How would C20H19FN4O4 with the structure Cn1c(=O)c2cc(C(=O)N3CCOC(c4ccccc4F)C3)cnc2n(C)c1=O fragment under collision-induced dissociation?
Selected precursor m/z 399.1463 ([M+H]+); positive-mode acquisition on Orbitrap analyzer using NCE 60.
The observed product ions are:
large:
218.056, 190.061, 161.034
medium:
163.050, 162.066, 135.091, 133.039, 105.044
